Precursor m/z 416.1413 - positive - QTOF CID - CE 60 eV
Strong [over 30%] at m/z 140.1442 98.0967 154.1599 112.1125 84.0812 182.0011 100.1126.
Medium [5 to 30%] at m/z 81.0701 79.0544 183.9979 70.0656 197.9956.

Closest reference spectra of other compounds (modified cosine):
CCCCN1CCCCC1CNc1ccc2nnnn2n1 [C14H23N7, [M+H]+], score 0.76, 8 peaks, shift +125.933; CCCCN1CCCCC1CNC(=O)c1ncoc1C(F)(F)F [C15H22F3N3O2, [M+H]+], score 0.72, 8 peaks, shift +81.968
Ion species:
[M+H]+
Write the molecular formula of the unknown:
C18H26ClN3O4S
Q: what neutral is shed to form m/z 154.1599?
C8H7ClN2O4S
Resolved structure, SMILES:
CCCCN1CCCCC1CNS(=O)(=O)c1cc2c(cc1Cl)NC(=O)CO2
